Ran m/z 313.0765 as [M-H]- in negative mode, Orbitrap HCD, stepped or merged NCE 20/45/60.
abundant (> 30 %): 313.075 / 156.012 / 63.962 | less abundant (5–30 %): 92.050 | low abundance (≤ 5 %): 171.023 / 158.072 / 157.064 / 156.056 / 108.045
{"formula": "C15H14N4O2S", "smiles": "O=S(=O)(Nc1ccnn1-c1ccccc1)c1ccc(N)cc1", "name": "sulfaphenazole"}
